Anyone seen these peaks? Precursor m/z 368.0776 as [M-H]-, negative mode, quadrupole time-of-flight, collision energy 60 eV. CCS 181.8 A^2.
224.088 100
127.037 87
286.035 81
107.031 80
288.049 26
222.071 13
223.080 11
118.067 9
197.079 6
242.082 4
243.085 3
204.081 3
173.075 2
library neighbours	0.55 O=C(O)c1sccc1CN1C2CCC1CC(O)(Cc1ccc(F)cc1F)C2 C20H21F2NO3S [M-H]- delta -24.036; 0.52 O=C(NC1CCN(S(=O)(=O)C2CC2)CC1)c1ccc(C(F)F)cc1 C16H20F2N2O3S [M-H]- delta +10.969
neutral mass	369.0846
formula	C17H17F2NO4S
smiles	CC(=O)OCc1ccc(C)c(NS(=O)(=O)c2cc(C)c(F)cc2F)c1
